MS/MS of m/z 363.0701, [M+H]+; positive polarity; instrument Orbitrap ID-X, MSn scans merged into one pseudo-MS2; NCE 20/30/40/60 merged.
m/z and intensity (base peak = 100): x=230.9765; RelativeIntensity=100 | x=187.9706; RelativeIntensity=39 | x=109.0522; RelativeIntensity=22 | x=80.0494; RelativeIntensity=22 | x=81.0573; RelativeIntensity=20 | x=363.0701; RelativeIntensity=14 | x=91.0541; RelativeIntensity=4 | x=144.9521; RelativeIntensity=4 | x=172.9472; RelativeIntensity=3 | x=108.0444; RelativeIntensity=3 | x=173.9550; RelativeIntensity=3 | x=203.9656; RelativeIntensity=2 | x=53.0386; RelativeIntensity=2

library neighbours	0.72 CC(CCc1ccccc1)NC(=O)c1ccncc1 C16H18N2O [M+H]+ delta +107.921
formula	C17H19BrN2O2
smiles	CCC(C)(NC(=O)c1cc(=O)n(C)cc1Br)c1ccccc1
